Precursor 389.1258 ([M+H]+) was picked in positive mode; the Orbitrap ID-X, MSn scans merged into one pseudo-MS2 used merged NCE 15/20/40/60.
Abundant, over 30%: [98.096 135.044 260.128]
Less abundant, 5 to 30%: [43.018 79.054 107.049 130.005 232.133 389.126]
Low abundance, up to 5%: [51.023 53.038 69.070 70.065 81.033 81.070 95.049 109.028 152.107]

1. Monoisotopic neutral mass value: 388.1190
2. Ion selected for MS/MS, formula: C20H22ClN2O4+
3. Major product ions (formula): 260.128 C15H18NO3+; 232.133 C14H18NO2+; 135.044 C8H7O2+; 130.005 C5H5ClNO+; 107.049 C7H7O+; 98.096 C6H12N+; 79.054 C6H7+; 43.018 C2H3O+
4. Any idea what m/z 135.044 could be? C8H7O2+
5. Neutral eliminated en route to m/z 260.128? C5H4ClNO
6. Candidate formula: C20H21ClN2O4
7. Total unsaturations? 11
8. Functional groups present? amide; benzene ring; pyridine; piperidine; aryl chloride
9. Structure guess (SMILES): O=C(C1COc2ccccc2O1)N1CCC(COc2ccncc2Cl)CC1
